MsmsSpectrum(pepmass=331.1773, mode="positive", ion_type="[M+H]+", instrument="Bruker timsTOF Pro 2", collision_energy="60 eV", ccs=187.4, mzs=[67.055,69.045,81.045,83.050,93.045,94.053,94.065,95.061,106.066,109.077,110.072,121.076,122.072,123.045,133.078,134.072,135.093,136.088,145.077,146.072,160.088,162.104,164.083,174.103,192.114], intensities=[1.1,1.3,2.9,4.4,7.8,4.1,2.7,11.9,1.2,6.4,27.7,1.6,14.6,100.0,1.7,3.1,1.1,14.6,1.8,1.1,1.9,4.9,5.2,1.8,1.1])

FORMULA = C17H22N4O3
NAME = 4,5-dimethyl-N-[(3S,4S)-3-[(2-methylpyrimidin-4-yl)amino]oxan-4-yl]furan-2-carboxamide
SMILES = Cc1nccc(NC2COCCC2NC(=O)c2cc(C)c(C)o2)n1
